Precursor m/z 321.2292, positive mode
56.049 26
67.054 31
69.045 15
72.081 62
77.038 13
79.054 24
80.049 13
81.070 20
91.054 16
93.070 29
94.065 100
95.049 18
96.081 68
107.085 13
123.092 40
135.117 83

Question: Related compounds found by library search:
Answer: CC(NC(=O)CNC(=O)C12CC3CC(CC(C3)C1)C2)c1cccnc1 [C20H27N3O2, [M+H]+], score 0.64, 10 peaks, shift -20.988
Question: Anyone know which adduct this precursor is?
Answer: [M+H]+
Question: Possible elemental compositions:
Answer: C10H28N10S (0.0 ppm), C14H29FN4O3 (-1.4 ppm), C17H28N4O2 (+2.2 ppm), C12H29ClN8 (+4.8 ppm); 7 CHNOPSFCl formulas within 5 ppm
Question: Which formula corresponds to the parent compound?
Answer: C17H28N4O2
Question: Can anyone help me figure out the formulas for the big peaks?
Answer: 135.117 C10H15+; 96.081 C6H10N+; 94.065 C6H8N+
Question: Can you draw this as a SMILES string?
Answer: CC(O)c1cn(C2CN(C(=O)CCCC3CCCCC3)C2)nn1
Question: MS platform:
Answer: Orbitrap ID-X, MSn scans merged into one pseudo-MS2
Question: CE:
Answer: merged NCE 20/30/40/60
